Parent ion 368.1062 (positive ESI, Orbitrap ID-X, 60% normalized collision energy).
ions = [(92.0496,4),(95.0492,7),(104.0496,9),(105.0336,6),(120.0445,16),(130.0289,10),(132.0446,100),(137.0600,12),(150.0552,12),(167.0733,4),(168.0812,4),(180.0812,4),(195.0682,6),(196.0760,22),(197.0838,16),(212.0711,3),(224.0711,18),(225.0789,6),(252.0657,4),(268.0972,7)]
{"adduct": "[M+H]+", "formula": "C19H17N3O3S", "precursor_ion": "C19H18N3O3S+", "fragments": "224.0711 C14H10NO2+, 197.0838 C13H11NO+, 196.0760 C13H10NO+, 132.0446 C8H6NO+, 120.0445 C7H6NO+", "diagnostic_ions": "105.0336 = benzoyl", "smiles": "COc1cccc(C=Nc2ccccc2C(=O)Nc2nccs2)c1OC"}
